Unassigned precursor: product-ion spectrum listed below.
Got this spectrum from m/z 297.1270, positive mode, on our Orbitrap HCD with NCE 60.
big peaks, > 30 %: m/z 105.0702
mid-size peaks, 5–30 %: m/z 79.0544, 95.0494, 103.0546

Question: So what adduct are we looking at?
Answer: [M+H]+
Question: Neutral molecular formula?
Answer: C14H20N2O3S
Question: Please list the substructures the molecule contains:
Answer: amide, sulfonamide, benzene ring
Question: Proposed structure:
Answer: Cc1ccccc1CN(C)C(=O)CN1CCCS1(=O)=O
